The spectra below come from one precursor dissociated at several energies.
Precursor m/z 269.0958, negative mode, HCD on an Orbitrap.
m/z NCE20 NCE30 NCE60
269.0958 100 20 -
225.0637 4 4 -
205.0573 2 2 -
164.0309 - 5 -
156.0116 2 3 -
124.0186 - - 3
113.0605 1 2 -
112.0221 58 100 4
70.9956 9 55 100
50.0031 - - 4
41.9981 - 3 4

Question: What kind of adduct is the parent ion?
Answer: [M-H]-
Question: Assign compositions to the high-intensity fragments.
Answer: 112.0221 C5H6NS-
Question: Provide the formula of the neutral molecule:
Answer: C12H18N2O3S
Question: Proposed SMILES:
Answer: Cc1nc(C)c(C(=O)NC(C)(C(=O)O)C(C)C)s1
